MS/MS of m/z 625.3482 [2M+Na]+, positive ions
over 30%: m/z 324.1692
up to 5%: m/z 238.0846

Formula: C17H23N3O2
Fragments: 324.1692 C17H23N3NaO2+
Smiles: Cc1ccc(N2CCC(C(=O)N3CCC(N)C3)C2=O)cc1C
Instrument: Bruker timsTOF Pro 2
Collision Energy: 60 eV
Ccs: 246.0
